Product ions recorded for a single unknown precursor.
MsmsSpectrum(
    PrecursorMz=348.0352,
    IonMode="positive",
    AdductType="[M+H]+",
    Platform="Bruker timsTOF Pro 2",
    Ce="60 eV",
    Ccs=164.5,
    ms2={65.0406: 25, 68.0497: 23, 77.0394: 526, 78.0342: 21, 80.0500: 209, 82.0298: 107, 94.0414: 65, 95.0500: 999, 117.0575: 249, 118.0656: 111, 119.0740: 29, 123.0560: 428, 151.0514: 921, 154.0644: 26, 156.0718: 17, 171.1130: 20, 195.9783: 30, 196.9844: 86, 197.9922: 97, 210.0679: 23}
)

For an [M+H]+ ion, the uncharged species has mass 348.0352 - 1.0073 = 347.0279 Da.
Allowing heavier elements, C15H14BrN3O2 fits at +2.8 ppm (RDBE 10).
Sub-formulas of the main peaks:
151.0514 C7H7N2O2+, loss of C8H8BrN
123.0560 C6H7N2O+, loss of C9H8BrNO
118.0656 C8H8N+, loss of C7H7BrN2O2
117.0575 C8H7N+, loss of C7H8BrN2O2
77.0394 C6H5+, loss of C9H10BrN3O2; phenyl
Matched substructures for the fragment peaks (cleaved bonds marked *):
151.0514 *C(=O)c1c(C)c(C)n[nH]c1=O
123.0560 *c1c(C)c(C)n[nH]c1=O
118.0656 *c1ccc2c(c1)N(*)CC2
117.0575 *c1ccc2c(c1)N(*)CC2
So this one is 4-(6-bromo-2,3-dihydro-1H-indole-1-carbonyl)-5,6-dimethyl-2,3-dihydropyridazin-3-one, C15H14BrN3O2, with SMILES c1(C)n[nH]c(=O)c(C(=O)N2CCc3ccc(Br)cc32)c1C.
